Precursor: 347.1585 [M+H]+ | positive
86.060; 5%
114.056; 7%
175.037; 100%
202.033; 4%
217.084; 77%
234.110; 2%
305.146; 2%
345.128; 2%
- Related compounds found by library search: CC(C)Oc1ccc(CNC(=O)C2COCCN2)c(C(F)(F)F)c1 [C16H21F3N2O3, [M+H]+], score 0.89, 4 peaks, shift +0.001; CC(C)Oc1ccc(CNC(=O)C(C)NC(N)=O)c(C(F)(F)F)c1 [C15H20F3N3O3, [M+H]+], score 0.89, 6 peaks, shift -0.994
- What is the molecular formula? C16H21F3N2O3
- Main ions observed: 217.084 C11H12F3O+, 175.037 C8H6F3O+, 114.056 C5H8NO2+, 86.060 C4H8NO+
- Putative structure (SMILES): N(C(C)=O)C(C)C(=O)NCc1ccc(OC(C)C)cc1C(F)(F)F
- MS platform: Bruker timsTOF Pro 2
- CE: 20 eV
- CCS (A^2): 182.6
